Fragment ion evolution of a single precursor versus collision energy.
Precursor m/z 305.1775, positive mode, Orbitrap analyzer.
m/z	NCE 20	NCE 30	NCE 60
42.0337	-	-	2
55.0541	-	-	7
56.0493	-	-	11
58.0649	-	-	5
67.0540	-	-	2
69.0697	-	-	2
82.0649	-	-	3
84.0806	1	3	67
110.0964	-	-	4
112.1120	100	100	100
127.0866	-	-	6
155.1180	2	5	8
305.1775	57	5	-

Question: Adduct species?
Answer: [M+H]+
Question: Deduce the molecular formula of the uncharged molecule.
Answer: C16H21FN4O
Question: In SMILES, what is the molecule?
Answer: CCN1CCCC1CNc1nnc(Cc2ccccc2F)o1
